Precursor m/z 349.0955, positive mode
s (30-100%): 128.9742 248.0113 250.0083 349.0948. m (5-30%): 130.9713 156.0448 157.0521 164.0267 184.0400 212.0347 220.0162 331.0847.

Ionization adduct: [M+H]+. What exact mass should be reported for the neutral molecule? 348.0877. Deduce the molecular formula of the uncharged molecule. C17H17ClN2O4. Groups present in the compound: amide, alcohol, benzene ring, piperidine, furan, aryl chloride. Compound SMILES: O=C(Nc1cccc(C(=O)N2CCCC(O)C2)c1)c1ccc(Cl)o1. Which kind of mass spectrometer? Bruker timsTOF Pro 2. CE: stepped 20/40/60 eV. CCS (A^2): 182.9.
